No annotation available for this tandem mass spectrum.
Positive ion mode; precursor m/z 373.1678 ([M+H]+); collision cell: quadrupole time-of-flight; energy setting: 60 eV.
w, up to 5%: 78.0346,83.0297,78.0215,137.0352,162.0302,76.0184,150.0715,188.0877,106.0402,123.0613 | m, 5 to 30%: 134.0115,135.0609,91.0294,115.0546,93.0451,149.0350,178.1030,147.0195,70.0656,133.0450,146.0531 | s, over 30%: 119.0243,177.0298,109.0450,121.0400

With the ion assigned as [M+H]+, the free molecule has mass 373.1678 - 1.0073 = 372.1605.
Taking C19H21FN4O3 from the 82 candidates at 10 ppm (+2.0 ppm error, RDBE 11).
Interpreting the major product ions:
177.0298 C8H5N2O3+, loss of C11H17FN2
135.0609 C9H8F+, loss of C10H14N4O3
134.0115 C6H2N2O2+, loss of C13H20FN2O
121.0400 C6H5N2O+, loss of C13H17FN2O2
119.0243 C6H3N2O+, loss of C13H19FN2O2
109.0450 C7H6F+, loss of C12H16N4O3; fluorobenzyl
91.0294 C5H3N2+, loss of C14H19FN2O3
Fragments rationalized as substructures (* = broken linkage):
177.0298 *C(=O)Nc1cnc(OC)c(C(*)=O)c1
135.0609 *CC(*)Cc1cccc(F)c1
134.0115 *Oc1ncc(*)cc1C(N)=O
119.0243 *c1cnc(*)c(C(N)=O)c1
What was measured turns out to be COc1ncc(NC(=O)N2CCCC2Cc2cccc(F)c2)cc1C(N)=O, i.e. C19H21FN4O3.
WARNING: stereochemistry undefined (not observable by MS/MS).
